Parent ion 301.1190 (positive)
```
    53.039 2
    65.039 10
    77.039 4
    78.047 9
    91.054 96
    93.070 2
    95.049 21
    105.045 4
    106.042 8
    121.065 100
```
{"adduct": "[M+H]+", "candidate_formulas": "C10H22Cl2N4O2 (-0.9 ppm), C8H18ClFN6O3 (+1.4 ppm), C16H16N2O4 (+2.4 ppm), C14H21O5P (-3.1 ppm); 19 CHNOPSFCl formulas within 5 ppm", "formula": "C16H16N2O4", "smiles": "COc1cccc(CN(C)C(=O)c2ccc(C(=O)O)cn2)c1", "instrument": "Orbitrap ID-X", "collision_energy": "NCE 60%"}
